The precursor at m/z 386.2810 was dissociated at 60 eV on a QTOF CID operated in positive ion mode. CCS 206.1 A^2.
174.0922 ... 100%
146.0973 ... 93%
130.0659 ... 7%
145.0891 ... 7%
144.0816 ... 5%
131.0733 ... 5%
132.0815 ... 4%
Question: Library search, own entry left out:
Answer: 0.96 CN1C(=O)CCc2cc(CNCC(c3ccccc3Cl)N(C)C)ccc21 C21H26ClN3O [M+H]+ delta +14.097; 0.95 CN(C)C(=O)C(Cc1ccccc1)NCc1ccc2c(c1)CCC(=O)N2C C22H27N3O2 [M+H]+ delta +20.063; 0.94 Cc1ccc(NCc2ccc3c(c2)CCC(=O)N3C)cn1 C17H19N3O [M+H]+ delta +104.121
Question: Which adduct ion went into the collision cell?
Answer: [M+H]+
Question: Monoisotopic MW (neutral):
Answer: 385.2729
Question: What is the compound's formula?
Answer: C23H35N3O2
Question: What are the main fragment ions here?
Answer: 174.0922 C11H12NO+; 146.0973 C10H12N+; 145.0891 C10H11N+; 144.0816 C10H10N+; 132.0815 C9H10N+; 131.0733 C9H9N+; 130.0659 C9H8N+
Question: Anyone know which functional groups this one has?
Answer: lactam, tertiary amine, benzene ring, piperidine, morpholine
Question: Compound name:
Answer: 1-methyl-6-({4-[3-(morpholin-4-yl)propyl]piperidin-1-yl}methyl)-1,2,3,4-tetrahydroquinolin-2-one
Question: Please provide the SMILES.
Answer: CN1C(=O)CCc2cc(CN3CCC(CCCN4CCOCC4)CC3)ccc21
